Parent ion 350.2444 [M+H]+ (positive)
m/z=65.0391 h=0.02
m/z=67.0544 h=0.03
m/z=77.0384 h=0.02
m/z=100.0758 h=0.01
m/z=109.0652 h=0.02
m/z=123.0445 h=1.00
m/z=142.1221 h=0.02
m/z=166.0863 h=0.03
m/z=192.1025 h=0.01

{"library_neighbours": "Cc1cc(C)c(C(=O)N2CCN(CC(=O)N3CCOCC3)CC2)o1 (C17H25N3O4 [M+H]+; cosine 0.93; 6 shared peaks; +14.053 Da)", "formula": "C19H31N3O3", "smiles": "o1c(C)cc(C)c1C(=O)N1CCN(CC2CN(C(C)C)CCO2)CC1", "name": "2-{[4-(3,5-dimethylfuran-2-carbonyl)piperazin-1-yl]methyl}-4-(propan-2-yl)morpholine", "instrument": "Bruker timsTOF Pro 2", "collision_energy": "60 eV", "ccs": "181.7"}
